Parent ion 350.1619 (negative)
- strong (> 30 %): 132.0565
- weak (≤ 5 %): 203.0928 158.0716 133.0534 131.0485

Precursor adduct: [M-H]-
Uncharged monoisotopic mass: 351.1695
Which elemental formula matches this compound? C19H21N5O2
Top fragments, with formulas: 158.0716 C9H8N3-, 132.0565 C7H6N3-
SMILES: CC(=O)NC(C)C(=O)Nc1nc2ccccc2n1CCc1ccccn1
Instrument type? Bruker timsTOF Pro 2
Energy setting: 60 eV
CCS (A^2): 187.6
